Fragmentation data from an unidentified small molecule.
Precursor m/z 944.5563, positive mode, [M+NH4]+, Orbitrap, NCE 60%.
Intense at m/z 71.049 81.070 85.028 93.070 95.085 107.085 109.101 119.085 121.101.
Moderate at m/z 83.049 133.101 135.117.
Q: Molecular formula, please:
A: C48H78O17
Q: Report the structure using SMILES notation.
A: CC1OC(OC2C(OC3C(OC4CCC5(C)C(CCC6(C)C5CC=C5C7CC(C)(C)CC(O)C7(C)CCC56C)C4(C)C)OC(C(=O)O)C(O)C3O)OC(CO)C(O)C2O)C(O)C(O)C1O
